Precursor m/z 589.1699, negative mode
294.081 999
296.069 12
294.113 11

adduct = [2M-H]-
formula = C14H17NO4S
precursor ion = C28H33N2O8S2-
fragments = 294.081 C14H16NO4S-
instrument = Bruker timsTOF Pro 2
collision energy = 20 eV
ccs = 232.1
